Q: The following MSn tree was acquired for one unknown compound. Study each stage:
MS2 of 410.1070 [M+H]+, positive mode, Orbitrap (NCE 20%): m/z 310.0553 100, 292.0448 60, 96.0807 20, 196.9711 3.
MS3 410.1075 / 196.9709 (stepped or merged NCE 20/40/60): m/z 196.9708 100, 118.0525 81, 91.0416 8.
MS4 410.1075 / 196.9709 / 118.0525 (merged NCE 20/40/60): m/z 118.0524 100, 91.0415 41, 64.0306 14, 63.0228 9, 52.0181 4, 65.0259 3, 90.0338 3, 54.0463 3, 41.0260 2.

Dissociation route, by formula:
C18H25BrN3O3+, minus C11H19NO3 gives C7H6BrN2+, minus Br gives C7H6N2+
Which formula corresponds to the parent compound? C18H24BrN3O3. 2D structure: CC(C)(C)OC(=O)N1C2CCC(C2)C1C(=O)Nc1ccc(Br)cc1N.
